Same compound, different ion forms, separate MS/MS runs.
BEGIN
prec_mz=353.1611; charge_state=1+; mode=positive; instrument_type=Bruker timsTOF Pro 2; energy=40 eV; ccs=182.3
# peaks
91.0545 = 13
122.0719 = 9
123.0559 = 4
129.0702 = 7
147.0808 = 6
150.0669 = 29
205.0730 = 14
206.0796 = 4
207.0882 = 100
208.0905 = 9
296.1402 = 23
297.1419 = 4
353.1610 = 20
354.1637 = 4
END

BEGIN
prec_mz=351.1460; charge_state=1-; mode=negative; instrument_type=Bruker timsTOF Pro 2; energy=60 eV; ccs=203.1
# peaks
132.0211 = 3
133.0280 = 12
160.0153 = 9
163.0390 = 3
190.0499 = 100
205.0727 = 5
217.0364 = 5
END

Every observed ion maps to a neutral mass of 352.1538 from 353.1611 as [M+H]+, 352.1533 from 351.1460 as [M-H]-.
- Which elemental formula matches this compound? C19H20N4O3
- Product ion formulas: from the [M-H]- precursor, 217.0364 C9H5N4O3-, 205.0727 C9H9N4O2-
- Candidate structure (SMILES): Cn1c(=O)c2cc(NC(=O)CCCc3ccccc3)cnc2n(C)c1=O
